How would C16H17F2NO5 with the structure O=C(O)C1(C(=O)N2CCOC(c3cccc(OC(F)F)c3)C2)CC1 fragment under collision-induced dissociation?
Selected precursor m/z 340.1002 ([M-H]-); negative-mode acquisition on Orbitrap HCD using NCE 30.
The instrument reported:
85.0290 0.593
185.0413 1.000
246.1128 0.926
